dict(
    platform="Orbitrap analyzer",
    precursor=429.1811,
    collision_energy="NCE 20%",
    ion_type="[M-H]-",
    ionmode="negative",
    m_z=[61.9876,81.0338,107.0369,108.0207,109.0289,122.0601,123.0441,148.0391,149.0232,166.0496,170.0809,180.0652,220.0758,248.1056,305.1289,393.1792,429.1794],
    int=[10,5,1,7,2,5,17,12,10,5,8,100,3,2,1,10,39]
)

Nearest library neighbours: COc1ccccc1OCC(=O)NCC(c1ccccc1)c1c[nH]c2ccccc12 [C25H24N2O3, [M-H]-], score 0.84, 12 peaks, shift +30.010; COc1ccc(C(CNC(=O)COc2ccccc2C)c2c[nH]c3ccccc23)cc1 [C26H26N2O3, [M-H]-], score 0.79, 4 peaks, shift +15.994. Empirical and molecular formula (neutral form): C26H26N2O4. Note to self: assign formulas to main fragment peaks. 180.0652 C9H10NO3-, 148.0391 C8H6NO2-, 123.0441 C7H7O2-. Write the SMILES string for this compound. COc1ccc(C(CNC(=O)COc2ccccc2OC)c2c[nH]c3ccccc23)cc1.
